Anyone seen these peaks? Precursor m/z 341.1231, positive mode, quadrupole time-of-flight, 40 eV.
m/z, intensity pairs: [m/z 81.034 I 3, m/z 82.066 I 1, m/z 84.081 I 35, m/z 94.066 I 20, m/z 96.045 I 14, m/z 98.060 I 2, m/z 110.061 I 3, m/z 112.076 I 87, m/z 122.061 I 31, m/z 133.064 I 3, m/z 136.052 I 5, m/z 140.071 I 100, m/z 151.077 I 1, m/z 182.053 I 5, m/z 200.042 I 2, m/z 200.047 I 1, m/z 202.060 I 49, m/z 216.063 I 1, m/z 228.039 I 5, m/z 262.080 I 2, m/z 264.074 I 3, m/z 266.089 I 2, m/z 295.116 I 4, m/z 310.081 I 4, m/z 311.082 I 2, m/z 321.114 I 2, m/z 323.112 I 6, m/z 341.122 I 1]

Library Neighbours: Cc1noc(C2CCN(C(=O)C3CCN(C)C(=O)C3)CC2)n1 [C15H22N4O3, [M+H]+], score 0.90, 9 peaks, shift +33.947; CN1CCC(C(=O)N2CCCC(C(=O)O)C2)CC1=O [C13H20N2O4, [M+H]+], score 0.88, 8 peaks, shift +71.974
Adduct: [M+H]+
Candidate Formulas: C12H25ClN4OS2 (0.0 ppm), C15H15F3N4O2 (+3.3 ppm), C18H12N8 (-7.8 ppm); 76 CHNOPSFCl formulas within 10 ppm
Formula: C15H15F3N4O2
Fragments: 202.060 C8H7F3N3+; 140.071 C7H10NO2+; 112.076 C6H10NO+
Rdbe: 9
Smiles: CN1CCC(C(=O)Nc2cc(C(F)(F)F)c3cn[nH]c3c2)CC1=O
